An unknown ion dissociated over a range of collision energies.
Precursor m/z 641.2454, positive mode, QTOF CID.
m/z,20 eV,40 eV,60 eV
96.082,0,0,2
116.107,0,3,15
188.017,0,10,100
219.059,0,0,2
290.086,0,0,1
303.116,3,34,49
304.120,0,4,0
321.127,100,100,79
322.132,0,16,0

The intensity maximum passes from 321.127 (C16H21N2O3S+) at low energy to 188.017 (C10H6NOS+) at high energy.
Q: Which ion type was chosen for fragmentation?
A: [2M+H]+
Q: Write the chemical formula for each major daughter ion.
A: 321.127 C16H21N2O3S+; 303.116 C16H19N2O2S+; 188.017 C10H6NOS+; 116.107 C6H14NO+
Q: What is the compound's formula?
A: C16H20N2O3S
Q: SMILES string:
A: CN(CC(C)(CO)CO)C(=O)c1ccc(-c2cccnc2)s1
